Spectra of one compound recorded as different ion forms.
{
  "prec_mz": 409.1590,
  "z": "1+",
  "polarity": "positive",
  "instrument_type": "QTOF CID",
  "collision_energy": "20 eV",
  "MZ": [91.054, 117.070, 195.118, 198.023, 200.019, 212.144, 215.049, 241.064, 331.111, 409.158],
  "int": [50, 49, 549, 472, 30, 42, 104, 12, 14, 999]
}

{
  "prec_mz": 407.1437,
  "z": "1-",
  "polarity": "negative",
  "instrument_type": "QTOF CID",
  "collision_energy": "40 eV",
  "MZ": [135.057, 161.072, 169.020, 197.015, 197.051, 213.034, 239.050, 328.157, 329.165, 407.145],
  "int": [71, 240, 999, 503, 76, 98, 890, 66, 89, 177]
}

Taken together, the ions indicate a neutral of 408.1517 from 409.1590 as [M+H]+; 408.1510 from 407.1437 as [M-H]-.
Chemical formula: C23H24N2O3S. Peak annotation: from the [M-H]- precursor, 329.165 C22H21N2O-; 239.050 C10H11N2O3S-; 213.034 C8H9N2O3S-; 169.020 C7H7NO2S-; 161.072 C9H9N2O-. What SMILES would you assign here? CC(NC(=O)c1ccc(NS(C)(=O)=O)cc1)C(c1ccccc1)c1ccccc1.
